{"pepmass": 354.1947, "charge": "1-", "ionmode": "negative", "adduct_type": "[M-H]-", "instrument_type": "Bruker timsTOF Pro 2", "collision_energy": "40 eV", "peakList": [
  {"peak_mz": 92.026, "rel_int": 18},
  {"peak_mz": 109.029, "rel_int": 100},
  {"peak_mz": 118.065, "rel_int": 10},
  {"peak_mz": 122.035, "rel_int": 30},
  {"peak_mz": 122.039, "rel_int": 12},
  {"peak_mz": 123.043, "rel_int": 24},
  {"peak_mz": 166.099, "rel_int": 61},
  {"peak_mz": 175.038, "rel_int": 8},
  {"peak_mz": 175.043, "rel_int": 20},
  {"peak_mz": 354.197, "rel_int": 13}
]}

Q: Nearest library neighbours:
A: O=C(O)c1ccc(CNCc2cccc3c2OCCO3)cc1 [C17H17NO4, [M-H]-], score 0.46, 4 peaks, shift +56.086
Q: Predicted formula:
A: C19H25N5O2
Q: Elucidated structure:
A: CC(C)COc1cncc(NCC2CC(=O)N(C)C2c2cccnc2)n1
Q: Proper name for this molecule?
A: (4S,5R)-1-methyl-4-({[6-(2-methylpropoxy)pyrazin-2-yl]amino}methyl)-5-(pyridin-3-yl)pyrrolidin-2-one
